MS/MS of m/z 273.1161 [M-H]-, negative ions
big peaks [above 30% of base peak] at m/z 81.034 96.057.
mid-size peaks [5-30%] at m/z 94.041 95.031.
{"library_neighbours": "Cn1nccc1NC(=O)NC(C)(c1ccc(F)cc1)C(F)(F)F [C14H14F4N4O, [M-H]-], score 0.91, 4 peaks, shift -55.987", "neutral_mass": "274.1230", "formula": "C14H15FN4O", "fragments": "96.057 C4H6N3-, 95.031 C6H4F-, 94.041 C4H4N3-", "smiles": "Cn1nccc1NC(=O)NC1CC1c1ccc(F)cc1", "name": "3-[(1R,2S)-2-(4-fluorophenyl)cyclopropyl]-1-(1-methyl-1H-pyrazol-5-yl)urea", "instrument": "Bruker timsTOF Pro 2", "collision_energy": "60 eV", "ccs": "167.8"}
